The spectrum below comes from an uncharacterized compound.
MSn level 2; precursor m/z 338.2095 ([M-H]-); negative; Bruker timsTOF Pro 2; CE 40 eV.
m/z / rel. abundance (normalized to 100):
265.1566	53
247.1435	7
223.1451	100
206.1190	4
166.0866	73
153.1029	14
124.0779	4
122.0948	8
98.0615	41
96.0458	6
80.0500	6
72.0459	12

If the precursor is [M-H]-, then M = 338.2095 + 1.0073 = 339.2168 Da.
Tolerance 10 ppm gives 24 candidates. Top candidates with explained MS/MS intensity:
C17H29N3O4 +2.9 ppm, 100%
C11H30N7O3P +5.9 ppm, 100%
C10H26FN9O3 +7.4 ppm, 100%
Rather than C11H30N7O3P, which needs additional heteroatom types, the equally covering C17H29N3O4 is selected (+2.9 ppm, RDBE 5).
The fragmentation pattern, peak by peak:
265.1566 C14H21N2O3-, loss of C3H7NO
247.1435 C14H19N2O2-, loss of C3H9NO2
223.1451 C12H19N2O2-, loss of C5H9NO2
166.0866 C9H12NO2-, loss of C8H16N2O2
153.1029 C8H13N2O-, loss of C9H15NO3
98.0615 C5H8NO-, loss of C12H20N2O3
72.0459 C3H6NO-, loss of C14H22N2O3
Substructures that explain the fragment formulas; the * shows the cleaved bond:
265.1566 *C1(O)CCCN(C(=O)C2(NC(C)=O)CCCCC2)C1
247.1435 *C1(*)CCCN(C(=O)C2(NC(C)=O)CCCCC2)C1
166.0866 *C(=O)C1(NC(C)=O)CCCCC1
153.1029 *N1CCCC(*)(CC(=O)NC)C1
Result: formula C17H29N3O4, SMILES CNC(=O)CC1(O)CCCN(C(=O)C2(NC(C)=O)CCCCC2)C1
